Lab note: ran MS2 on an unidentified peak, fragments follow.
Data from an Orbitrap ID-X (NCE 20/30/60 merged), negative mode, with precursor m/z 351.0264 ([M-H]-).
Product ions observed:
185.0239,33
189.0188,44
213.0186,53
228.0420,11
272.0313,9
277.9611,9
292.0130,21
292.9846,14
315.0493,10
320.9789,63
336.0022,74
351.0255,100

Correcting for [M-H]-, the parent compound comes out at 351.0264 + 1.0073 = 352.0337 Da.
Got 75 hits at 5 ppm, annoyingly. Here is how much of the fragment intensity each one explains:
C9H16Cl2F2N4O2S -0.7 ppm, 100%
C9H10ClFN6O6 +0.7 ppm, 100%
C10H14ClN4O6P -0.8 ppm, 100%
C16H13ClO7 -3.7 ppm, 100%
Parsimony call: C16H13ClO7 (-3.7 ppm, RDBE 10) beats C9H10ClFN6O6, which covers the fragments equally but needs more heteroatom kinds.
Candidate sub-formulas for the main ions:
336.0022 C15H9ClO7-, loss of a methyl radical (CH3)
320.9789 C14H6ClO7-, loss of C2H6
213.0186 C12H5O4-, loss of C4H7ClO3
189.0188 C10H5O4-, loss of C6H7ClO3
185.0239 C11H5O3-, loss of C5H7ClO4
Pathway, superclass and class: Shikimates and Phenylpropanoids / Coumarins
Pretty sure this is (1R)-2-chloro-1,7-dihydroxy-3,9-dimethoxy-1-methylbenzo[c]chromene-4,6-dione, C16H13ClO7, SMILES COC1=C(Cl)C(C)(O)c2c(oc(=O)c3c(O)cc(OC)cc23)C1=O.
